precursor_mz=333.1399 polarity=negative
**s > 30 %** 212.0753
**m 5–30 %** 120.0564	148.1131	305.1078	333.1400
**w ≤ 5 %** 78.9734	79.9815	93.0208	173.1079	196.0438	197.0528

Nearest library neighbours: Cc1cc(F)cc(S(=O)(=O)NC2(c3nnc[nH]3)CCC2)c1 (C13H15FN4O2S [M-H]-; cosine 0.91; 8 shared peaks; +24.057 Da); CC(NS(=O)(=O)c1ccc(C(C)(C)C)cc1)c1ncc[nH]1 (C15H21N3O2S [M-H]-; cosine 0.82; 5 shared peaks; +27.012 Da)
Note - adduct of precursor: [M-H]-
Molecule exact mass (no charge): 334.1463
Give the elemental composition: C16H22N4O2S
Assign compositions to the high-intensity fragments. 305.1078 C14H17N4O2S-; 212.0753 C10H14NO2S-; 196.0438 C9H10NO2S-; 120.0564 C6H6N3-; 79.9815 H2NO2S-
Assigned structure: CCc1ccc(S(=O)(=O)NC2(c3nnc[nH]3)CCC2)cc1CC
Instrument: Bruker timsTOF Pro 2
CE: 20/40/60 eV combined
CCS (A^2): 177.8
